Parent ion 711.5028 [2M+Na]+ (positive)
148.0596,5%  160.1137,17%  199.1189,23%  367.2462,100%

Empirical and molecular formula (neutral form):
C20H32N4O
Peak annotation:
367.2462 C20H32N4NaO+, 160.1137 C11H14N+
Structure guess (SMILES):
CCCN1CCC(CNC(=O)NCc2ccccc2N2CCCC2)C1
Name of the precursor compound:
3-[(1-propylpyrrolidin-3-yl)methyl]-1-{[2-(pyrrolidin-1-yl)phenyl]methyl}urea
Instrument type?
Bruker timsTOF Pro 2
Collision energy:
40 eV
CCS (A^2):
270.1
